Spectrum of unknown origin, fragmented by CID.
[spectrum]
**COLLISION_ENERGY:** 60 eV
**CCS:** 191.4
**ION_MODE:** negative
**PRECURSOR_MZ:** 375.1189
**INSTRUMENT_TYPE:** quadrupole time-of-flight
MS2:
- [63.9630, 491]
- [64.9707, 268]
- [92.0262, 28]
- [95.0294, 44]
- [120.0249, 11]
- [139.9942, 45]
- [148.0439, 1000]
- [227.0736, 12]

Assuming [M-H]-, what neutral mass results? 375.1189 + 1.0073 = 376.1262 Da.
Filtering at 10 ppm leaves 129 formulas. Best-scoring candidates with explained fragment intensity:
C19H21FN2O3S +1.3 ppm, 100%
C16H22F2N2O4S -1.7 ppm, 100%
C17H26FO4PS -3.1 ppm, 100%
Fragment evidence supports C19H21FN2O3S and C16H22F2N2O4S equally; accepted formula C19H21FN2O3S at +1.3 ppm with RDBE 10.
Explaining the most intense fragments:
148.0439 C5H10NO2S-, loss of C14H10FNO
139.9942 C6H4O2S-, loss of C13H16FN2O
95.0294 C6H4F-, loss of C13H16N2O3S
64.9707 HO2S-, loss of C19H19FN2O
63.9630 O2S-, loss of C19H20FN2O
Substructures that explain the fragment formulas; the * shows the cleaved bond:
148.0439 *S(=O)(=O)N1CCCCC1
139.9942 *c1cccc(S(*)(=O)=O)c1
95.0294 *c1ccc(F)cc1
Spectrum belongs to N-[(4-fluorophenyl)methyl]-3-(piperidine-1-sulfonyl)benzamide (C19H21FN2O3S); structure given as C1CCN(S(=O)(=O)c2cccc(C(=O)NCc3ccc(F)cc3)c2)CC1.
